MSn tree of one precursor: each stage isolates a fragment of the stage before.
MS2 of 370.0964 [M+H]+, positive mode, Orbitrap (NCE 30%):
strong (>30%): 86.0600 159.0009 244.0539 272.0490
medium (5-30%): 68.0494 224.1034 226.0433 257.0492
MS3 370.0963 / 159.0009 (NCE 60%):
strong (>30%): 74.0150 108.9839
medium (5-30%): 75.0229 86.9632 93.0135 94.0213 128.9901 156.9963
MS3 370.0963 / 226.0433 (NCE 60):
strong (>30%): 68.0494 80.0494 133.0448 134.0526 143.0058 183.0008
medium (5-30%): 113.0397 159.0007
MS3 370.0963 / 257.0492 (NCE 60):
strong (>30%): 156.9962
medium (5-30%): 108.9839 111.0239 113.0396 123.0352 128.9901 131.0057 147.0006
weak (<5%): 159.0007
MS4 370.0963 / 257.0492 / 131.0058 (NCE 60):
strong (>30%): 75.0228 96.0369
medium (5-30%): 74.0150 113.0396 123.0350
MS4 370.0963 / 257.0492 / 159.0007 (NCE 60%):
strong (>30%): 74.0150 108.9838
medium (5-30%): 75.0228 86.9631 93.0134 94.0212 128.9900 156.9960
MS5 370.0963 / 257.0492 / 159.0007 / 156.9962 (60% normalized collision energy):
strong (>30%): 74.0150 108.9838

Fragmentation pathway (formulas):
C16H18ClFN3O4+, minus C9H13N3O3 gives C7H5ClFO+
C16H18ClFN3O4+, minus C5H8N2O3 gives C11H10ClFNO+
What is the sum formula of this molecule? C16H17ClFN3O4
Best-matching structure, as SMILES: c1(Cl)cc(OCC(=O)N2CC(O)CC2c2nnc(CC)o2)ccc1F
